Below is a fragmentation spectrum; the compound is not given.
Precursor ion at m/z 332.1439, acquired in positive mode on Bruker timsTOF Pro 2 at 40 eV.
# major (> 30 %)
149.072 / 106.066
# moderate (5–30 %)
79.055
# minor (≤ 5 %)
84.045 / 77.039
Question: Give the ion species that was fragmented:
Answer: [M+H]+
Question: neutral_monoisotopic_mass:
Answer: 331.1354
Question: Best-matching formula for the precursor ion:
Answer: C17H22N3O2S+
Question: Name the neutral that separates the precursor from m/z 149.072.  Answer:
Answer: C9H13NOS
Question: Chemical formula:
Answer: C17H21N3O2S
Question: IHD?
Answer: 9
Question: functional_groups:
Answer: urea, pyridine, morpholine, thiophene
Question: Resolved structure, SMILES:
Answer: Cc1cccc(CNC(=O)N2CC(C)OC(c3ccsc3)C2)n1
Question: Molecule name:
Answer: 2-methyl-N-[(6-methylpyridin-2-yl)methyl]-6-(thiophen-3-yl)morpholine-4-carboxamide
